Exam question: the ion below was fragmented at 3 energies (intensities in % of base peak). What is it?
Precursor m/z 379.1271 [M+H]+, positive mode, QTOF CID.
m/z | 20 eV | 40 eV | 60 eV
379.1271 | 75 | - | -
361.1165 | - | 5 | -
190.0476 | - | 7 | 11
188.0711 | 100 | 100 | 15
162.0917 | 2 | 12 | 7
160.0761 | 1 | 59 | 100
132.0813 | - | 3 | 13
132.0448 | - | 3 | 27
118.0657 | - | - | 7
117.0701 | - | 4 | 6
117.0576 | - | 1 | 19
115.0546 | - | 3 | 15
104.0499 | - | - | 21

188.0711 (C11H10NO2+) is most intense at low collision energy but is overtaken by 160.0761 (C10H10NO+) at high collision energy.
- Annotate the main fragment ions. 190.0476 C8H7F3NO+; 188.0711 C11H10NO2+; 162.0917 C10H12NO+; 160.0761 C10H10NO+; 132.0813 C9H10N+; 132.0448 C8H6NO+; 117.0576 C8H7N+; 115.0546 C9H7+
- Best-fit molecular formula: C19H17F3N2O3
- Resolved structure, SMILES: O=C(Nc1ccc(OCC(F)(F)F)cc1)c1cccc(N2CCCC2=O)c1
- Chemical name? 3-(2-oxopyrrolidin-1-yl)-N-[4-(2,2,2-trifluoroethoxy)phenyl]benzamide
